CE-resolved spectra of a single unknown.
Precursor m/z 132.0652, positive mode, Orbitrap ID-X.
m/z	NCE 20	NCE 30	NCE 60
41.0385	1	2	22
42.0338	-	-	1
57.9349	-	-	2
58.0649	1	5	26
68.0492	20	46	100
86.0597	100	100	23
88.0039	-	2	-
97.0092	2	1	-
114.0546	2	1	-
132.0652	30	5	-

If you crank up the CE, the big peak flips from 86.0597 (C4H8NO+) to 68.0492 (C4H6N+).
Adduct: [M+H]+
Formula: C5H9NO3
Np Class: Amino acids and Peptides / Small peptides
Name: L-Hydroxyproline
Smiles: O=C(O)C1CC(O)CN1
Reported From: Vicia faba, Caenorhabditis elegans and 1 more
